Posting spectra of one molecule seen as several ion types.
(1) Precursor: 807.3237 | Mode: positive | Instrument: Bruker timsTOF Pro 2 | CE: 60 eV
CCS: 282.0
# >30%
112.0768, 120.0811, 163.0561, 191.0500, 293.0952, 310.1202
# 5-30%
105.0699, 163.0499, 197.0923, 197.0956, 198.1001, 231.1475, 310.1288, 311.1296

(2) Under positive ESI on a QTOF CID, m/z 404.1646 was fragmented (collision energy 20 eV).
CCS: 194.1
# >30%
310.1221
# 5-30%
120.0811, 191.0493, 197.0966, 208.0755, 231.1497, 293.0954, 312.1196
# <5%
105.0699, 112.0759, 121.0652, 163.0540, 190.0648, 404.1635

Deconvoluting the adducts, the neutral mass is 403.1582 from 807.3237 as [2M+H]+; 403.1573 from 404.1646 as [M+H]+.
Formula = C20H25N3O4S
Fragments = from the [M+H]+ precursor, 310.1221 C14H20N3O3S+; 293.0954 C14H17N2O3S+; 231.1497 C14H19N2O+; 197.0966 C14H13O+; 120.0811 C8H10N+
Smiles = NS(=O)(=O)N1CCC(C(=O)NCc2ccccc2COc2ccccc2)CC1
